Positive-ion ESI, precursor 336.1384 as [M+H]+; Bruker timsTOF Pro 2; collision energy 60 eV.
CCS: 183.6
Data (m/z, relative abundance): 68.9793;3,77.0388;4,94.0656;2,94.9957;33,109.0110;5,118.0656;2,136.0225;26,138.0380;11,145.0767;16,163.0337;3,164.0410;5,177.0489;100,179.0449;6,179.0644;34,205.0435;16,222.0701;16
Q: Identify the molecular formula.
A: C16H21N3O3S
Q: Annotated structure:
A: CCCC(C)(NC(=O)c1sc2nc(C)nc(C)c2c1C)C(=O)O
